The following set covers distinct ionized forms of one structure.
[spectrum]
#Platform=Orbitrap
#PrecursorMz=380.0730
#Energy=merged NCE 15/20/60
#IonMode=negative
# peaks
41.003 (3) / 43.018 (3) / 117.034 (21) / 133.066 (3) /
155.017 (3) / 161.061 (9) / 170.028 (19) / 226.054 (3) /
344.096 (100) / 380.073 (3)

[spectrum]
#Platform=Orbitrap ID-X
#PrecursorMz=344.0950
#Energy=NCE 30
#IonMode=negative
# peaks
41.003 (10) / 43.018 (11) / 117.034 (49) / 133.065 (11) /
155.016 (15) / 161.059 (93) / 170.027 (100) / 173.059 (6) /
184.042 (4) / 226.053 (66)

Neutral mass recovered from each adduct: 345.1036 from 380.0730 as [M+Cl]-, 345.1023 from 344.0950 as [M-H]-.
FORMULA	C18H19NO4S
FRAGMENTS	from the [M+Cl]- precursor, 344.096 C18H18NO4S-, 170.028 C7H8NO2S-, 161.061 C10H9O2-, 117.034 C8H5O-, 43.018 C2H3O-
SMILES	Cc1cccc(S(=O)(=O)NCCC(O)c2cc3ccccc3o2)c1
